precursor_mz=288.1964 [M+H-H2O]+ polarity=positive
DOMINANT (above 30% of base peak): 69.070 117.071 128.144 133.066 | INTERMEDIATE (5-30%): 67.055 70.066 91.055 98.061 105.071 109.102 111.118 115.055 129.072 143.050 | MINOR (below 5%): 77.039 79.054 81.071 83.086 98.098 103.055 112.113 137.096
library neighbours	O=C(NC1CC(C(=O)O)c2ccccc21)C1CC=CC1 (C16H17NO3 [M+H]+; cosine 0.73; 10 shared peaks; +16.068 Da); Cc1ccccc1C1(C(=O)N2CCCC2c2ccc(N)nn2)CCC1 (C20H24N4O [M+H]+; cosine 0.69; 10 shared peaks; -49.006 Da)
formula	C18H27NO3
fragments	133.066 C9H9O+, 128.144 C8H18N+, 117.071 C9H9+, 115.055 C9H7+, 69.070 C5H9+
diagnostic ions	91.055 = benzyl/tropylium
groups	amide; alcohol; benzene ring
smiles	CC(C)CCC(C)(O)CNC(=O)C1(O)Cc2ccccc2C1
instrument	Bruker timsTOF Pro 2
collision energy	40 eV
ccs	174.3
